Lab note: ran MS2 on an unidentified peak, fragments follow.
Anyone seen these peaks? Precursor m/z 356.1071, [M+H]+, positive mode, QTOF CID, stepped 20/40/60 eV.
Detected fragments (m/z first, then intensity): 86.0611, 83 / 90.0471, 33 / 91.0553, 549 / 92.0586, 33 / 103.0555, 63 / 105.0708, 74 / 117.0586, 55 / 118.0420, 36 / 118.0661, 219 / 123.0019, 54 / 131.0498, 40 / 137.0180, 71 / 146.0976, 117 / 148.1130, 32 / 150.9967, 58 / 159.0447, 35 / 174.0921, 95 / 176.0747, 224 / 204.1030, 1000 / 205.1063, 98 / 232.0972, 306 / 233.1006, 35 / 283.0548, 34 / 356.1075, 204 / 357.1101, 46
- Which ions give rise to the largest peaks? 204.1030 C12H14NO2+, 118.0661 C8H8N+, 91.0553 C7H7+
- Loss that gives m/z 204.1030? C6H4N2OS
- What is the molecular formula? C18H17N3O3S
- Contained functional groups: lactam; benzene ring; morpholine; thiophene
- SMILES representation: CCN1C(=O)COC(c2nc(-c3cccs3)no2)C1c1ccccc1
